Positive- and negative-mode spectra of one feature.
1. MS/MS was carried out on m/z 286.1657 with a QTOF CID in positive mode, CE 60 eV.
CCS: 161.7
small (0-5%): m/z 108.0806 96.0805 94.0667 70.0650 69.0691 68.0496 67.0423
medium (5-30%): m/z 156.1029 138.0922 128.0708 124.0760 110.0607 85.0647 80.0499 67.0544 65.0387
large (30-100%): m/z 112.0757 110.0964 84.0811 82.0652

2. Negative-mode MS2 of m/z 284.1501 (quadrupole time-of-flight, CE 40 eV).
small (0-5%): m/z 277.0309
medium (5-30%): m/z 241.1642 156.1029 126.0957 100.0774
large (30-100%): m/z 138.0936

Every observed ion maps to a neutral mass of 285.1584 from 286.1657 as [M+H]+; 285.1574 from 284.1501 as [M-H]-.
1. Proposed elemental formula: C14H23NO5
2. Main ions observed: from the [M+H]+ precursor, 112.0757 C6H10NO+; 110.0964 C7H12N+; 84.0811 C5H10N+; 82.0652 C5H8N+; 67.0544 C5H7+
3. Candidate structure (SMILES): CC(OCC1CCCO1)C(=O)N1CCCC(C(=O)O)C1
